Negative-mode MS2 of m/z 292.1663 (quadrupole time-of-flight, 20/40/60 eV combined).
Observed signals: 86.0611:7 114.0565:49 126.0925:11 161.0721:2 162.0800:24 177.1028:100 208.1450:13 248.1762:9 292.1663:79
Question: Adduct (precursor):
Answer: [M-H]-
Question: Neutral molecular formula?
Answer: C15H23N3O3
Question: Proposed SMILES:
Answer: Cc1nn(C)c(C)c1CC(C)C(=O)N(CC(=O)O)C1CC1
